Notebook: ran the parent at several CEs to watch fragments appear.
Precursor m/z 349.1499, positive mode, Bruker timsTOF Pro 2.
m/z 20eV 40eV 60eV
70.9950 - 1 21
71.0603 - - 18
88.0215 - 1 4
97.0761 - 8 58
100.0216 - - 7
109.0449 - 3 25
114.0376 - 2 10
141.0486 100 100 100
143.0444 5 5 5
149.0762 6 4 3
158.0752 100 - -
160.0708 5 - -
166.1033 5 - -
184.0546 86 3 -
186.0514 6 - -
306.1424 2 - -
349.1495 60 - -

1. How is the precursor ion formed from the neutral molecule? [M+H]+
2. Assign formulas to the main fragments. 184.0546 C7H10N3OS+, 158.0752 C6H12N3S+, 141.0486 C6H9N2S+, 109.0449 C7H6F+, 97.0761 C5H9N2+, 71.0603 C3H7N2+
3. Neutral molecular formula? C17H21FN4OS
4. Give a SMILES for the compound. CN(C)c1nc(CNC(=O)NCC2(c3ccccc3F)CC2)cs1
